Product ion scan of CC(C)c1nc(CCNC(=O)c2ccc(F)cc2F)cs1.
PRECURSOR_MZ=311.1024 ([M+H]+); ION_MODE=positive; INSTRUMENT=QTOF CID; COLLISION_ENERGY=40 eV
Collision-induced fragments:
mz:141.016 int:100.0, mz:154.069 int:38.3, mz:85.011 int:29.9, mz:139.046 int:11.0, mz:113.021 int:7.1, mz:138.038 int:2.2, mz:156.065 int:2.1
CCS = 168.2
